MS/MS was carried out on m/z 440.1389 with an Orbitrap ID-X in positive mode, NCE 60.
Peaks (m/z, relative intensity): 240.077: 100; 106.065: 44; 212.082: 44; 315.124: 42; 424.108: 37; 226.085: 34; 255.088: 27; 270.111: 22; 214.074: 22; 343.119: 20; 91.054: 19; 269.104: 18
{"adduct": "[M+H]+", "diagnostic_ions": "91.054 = benzyl/tropylium", "formula": "C21H21N5O4S", "rdbe": "14", "smiles": "COc1ccc(-c2cnc3ccc(NCc4ccc(S(N)(=O)=O)cc4)nn23)cc1OC", "name": "IRAK inhibitor 3"}
